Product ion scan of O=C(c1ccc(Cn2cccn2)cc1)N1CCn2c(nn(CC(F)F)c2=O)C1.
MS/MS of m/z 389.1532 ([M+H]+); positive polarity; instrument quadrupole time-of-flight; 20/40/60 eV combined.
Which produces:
mz = [90.0464, 91.0543, 118.0416, 119.0494, 203.0746, 293.1202, 321.1160, 389.1535];
intensity = [6, 100, 5, 7, 11, 7, 61, 50];
annotation = ["", "C7H7+", "", "C8H7O+", "C7H9F2N4O+", "", "C15H15F2N4O2+", "C18H19F2N6O2+"]
CCS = 179.6
